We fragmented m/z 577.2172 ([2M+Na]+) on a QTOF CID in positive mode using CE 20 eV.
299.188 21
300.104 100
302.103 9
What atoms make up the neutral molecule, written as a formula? C15H19NO2S
Can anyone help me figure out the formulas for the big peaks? 300.104 C15H19NNaO2S+
